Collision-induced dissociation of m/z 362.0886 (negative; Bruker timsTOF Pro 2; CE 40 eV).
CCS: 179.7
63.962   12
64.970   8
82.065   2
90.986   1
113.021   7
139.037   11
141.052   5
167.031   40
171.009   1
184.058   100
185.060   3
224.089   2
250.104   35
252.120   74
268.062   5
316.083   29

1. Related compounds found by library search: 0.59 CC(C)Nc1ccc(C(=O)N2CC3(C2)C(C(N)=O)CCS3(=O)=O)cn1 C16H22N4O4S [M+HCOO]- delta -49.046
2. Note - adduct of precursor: [M+HCOO]-
3. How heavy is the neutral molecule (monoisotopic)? 317.0897
4. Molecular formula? C14H17F2NO3S
5. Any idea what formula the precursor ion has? C15H18F2NO5S-
6. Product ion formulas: 316.083 C14H16F2NO3S-; 252.120 C14H16F2NO-; 250.104 C14H14F2NO-; 184.058 C9H8F2NO-; 167.031 C9H5F2O-; 139.037 C8H5F2-; 64.970 HO2S-; 63.962 O2S-
7. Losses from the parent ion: CH2O2 (formic acid from the adduct) to 316.083
8. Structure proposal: O=C(CCc1ccc(F)c(F)c1)NCC1CCS(=O)(=O)C1
